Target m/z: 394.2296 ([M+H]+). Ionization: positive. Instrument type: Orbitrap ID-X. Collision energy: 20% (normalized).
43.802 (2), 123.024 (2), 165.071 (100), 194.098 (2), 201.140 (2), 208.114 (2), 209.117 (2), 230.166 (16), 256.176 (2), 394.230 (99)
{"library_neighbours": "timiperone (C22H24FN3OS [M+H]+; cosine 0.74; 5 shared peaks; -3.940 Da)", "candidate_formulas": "C15H31N5O7 (-0.1 ppm), C24H28FN3O (+1.7 ppm), C23H33ClFNO (-2.9 ppm), C16H32F5N3S (-3.5 ppm); 23 CHNOPSFCl formulas within 5 ppm", "formula": "C24H28FN3O", "fragments": "230.166 C14H20N3+, 165.071 C10H10FO+", "class": "Carbonyl compounds", "groups": "ketone, tertiary amine, aniline nitrogen, benzene ring, piperidine, aryl fluoride", "smiles": "CN1CCN2c3c(cccc31)C1CN(CCCC(=O)c3ccc(F)cc3)CCC12", "name": "lumateperone"}
